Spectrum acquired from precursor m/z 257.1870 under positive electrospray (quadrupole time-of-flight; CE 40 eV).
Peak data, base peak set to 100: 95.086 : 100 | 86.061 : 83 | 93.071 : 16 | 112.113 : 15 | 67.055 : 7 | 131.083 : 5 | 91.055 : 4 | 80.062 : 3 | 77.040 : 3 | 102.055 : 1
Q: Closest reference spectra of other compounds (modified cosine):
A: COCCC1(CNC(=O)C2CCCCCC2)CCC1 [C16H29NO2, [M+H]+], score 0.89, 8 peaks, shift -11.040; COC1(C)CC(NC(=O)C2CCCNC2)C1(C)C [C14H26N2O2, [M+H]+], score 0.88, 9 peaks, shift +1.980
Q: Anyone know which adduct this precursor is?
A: [M+H]+
Q: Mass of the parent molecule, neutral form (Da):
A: 256.1787
Q: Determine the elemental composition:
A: C13H24N2O3
Q: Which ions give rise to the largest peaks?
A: 131.083 C5H11N2O2+, 112.113 C7H14N+, 95.086 C7H11+, 93.071 C7H9+, 91.055 C7H7+, 86.061 C4H8NO+, 80.062 C6H8+, 67.055 C5H7+
Q: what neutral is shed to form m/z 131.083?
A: C8H14O
Q: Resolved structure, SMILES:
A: N(C(=O)C1CNCCO1)C1CC(C)(OC)C1(C)C
